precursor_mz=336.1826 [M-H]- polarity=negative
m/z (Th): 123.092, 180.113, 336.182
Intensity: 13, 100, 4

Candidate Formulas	C19H23N5O (-1.1 ppm), C14H23F4N5 (+2.7 ppm), C16H24FN5O2 (-4.5 ppm); 21 CHNOPSFCl formulas within 10 ppm
Formula	C19H23N5O
Groups	amide, benzene ring, pyrazole
Smiles	CC(C)c1cc(C(=O)N(C)Cc2cc(-c3ccccc3)[nH]n2)n(C)n1
Instrument	Bruker timsTOF Pro 2
Collision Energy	20 eV
Ccs	215.3
